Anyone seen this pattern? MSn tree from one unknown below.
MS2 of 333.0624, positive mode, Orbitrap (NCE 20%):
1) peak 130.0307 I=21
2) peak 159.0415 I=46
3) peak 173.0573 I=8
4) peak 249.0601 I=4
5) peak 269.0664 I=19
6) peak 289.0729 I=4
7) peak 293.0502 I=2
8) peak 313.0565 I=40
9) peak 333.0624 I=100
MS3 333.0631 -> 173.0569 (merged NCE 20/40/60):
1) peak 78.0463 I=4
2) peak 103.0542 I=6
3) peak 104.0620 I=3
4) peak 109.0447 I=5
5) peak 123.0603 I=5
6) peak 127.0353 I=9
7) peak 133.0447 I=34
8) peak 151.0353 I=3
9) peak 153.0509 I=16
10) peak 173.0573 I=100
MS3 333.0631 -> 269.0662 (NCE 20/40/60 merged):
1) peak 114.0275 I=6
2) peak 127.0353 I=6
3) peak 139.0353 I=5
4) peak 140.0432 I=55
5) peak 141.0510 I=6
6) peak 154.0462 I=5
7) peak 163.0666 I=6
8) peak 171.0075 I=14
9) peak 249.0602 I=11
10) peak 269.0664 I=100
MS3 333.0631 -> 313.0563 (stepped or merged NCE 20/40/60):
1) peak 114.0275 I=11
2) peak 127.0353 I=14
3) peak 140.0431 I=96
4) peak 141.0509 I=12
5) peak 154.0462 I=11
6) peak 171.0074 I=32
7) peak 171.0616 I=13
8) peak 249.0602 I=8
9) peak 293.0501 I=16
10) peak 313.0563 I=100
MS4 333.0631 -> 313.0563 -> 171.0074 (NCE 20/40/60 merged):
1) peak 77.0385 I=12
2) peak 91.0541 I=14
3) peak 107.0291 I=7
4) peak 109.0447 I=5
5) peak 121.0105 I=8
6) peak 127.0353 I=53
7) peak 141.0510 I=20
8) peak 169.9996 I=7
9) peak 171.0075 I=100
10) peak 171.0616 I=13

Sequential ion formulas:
C12H12F3N4O2S+ -(CHFO2)-> C11H11F2N4S+
C12H12F3N4O2S+ -(FH)-> C12H11F2N4O2S+ -(C4H6N4O2)-> C8H5F2S+
Question: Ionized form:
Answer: [M+H]+
Question: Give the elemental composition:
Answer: C12H11F3N4O2S
Question: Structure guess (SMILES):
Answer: COC(=O)Nc1nc(SCc2cccc(C(F)(F)F)c2)n[nH]1
